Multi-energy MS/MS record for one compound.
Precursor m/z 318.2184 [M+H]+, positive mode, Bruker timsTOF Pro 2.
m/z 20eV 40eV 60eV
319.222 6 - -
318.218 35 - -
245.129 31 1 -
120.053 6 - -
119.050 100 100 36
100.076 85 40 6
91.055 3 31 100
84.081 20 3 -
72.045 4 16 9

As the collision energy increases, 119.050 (C8H7O+) gives way to 91.055 (C7H7+) as the dominant ion.
Question: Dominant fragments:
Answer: 245.129 C14H17N2O2+; 119.050 C8H7O+; 100.076 C5H10NO+; 91.055 C7H7+; 84.081 C5H10N+; 72.045 C3H6NO+
Question: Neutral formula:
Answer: C18H27N3O2
Question: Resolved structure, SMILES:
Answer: CCN(CC)C(=O)N1CCC(NC(=O)c2ccccc2C)CC1
